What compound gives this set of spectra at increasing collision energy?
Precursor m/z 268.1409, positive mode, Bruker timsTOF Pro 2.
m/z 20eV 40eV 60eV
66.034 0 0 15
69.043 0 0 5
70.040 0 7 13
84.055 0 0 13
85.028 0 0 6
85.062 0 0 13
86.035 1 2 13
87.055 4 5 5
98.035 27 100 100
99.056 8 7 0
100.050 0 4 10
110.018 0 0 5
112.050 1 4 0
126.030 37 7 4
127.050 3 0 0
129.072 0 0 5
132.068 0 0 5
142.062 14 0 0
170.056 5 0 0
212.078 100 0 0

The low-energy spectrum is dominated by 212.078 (C7H10N5O3+), the high-energy spectrum by 98.035 (C3H4N3O+).
Ion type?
[M+H]+
Top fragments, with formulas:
212.078 C7H10N5O3+; 98.035 C3H4N3O+; 86.035 C2H4N3O+; 70.040 C2H4N3+
Top-ranked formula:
C11H17N5O3
Report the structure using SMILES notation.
CC(C)(C)n1ncn(Cc2nc(COC)no2)c1=O
Chemical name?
1-tert-butyl-4-{[3-(methoxymethyl)-1,2,4-oxadiazol-5-yl]methyl}-4,5-dihydro-1H-1,2,4-triazol-5-one
